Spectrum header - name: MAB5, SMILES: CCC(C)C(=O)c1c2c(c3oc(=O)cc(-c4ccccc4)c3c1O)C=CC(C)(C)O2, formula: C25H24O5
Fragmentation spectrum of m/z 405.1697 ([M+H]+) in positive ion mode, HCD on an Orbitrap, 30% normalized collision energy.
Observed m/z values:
171.0439 4
303.1019 4
317.1170 9
321.1124 6
331.1326 3
333.1123 3
345.1100 7
345.1489 21
359.1639 17
369.1477 4
387.1593 100
405.1701 18
